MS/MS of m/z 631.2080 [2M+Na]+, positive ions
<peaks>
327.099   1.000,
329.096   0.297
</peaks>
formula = C15H17ClN4O
precursor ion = C30H34Cl2N8NaO2+
instrument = Bruker timsTOF Pro 2
collision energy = 20 eV
ccs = 255.1
